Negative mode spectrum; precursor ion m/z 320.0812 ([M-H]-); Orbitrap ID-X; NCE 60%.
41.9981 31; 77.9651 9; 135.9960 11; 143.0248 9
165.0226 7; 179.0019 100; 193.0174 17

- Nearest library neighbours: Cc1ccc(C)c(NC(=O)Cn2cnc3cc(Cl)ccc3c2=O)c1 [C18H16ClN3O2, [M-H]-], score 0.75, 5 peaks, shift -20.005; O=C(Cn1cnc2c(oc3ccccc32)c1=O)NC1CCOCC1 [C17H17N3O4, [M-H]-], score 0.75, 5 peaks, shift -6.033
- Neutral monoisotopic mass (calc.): 321.0880
- What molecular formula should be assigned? C15H16ClN3O3
- Marker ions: 41.9981 = cyanate
- Count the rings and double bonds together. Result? 9
- Which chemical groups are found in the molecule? amide, benzene ring, pyrimidine, aryl chloride
- Best-matching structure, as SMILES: O=C(Cn1cnc2cc(Cl)ccc2c1=O)NCC1CCCO1
